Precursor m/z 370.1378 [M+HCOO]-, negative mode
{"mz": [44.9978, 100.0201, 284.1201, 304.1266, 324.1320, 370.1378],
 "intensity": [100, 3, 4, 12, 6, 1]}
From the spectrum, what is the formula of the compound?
C16H18F3N3O
Which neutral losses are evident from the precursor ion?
CH2O2 (formic acid from the adduct) to 324.1320
functional_groups:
amide, benzene ring, pyrazole, trifluoromethyl
Identify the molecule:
4,4,4-trifluoro-N-{2-[4-(1-methyl-1H-pyrazol-5-yl)phenyl]ethyl}butanamide
SMILES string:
Cn1nccc1-c1ccc(CCNC(=O)CCC(F)(F)F)cc1
Which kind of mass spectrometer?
Orbitrap ID-X
Energy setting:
NCE 15
